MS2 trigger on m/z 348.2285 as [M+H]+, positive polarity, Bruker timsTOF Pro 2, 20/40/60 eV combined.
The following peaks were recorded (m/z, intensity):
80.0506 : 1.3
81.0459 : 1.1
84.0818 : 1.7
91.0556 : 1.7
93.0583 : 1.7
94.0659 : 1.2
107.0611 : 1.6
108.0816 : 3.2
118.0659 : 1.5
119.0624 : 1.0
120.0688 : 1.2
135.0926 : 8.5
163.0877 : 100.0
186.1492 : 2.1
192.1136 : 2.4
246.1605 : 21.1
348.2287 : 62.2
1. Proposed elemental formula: C19H29N3O3
2. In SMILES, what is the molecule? O=C(c1n[nH]c2c1CCCCC2)N1CCC(OCC2CCOC2)CC1
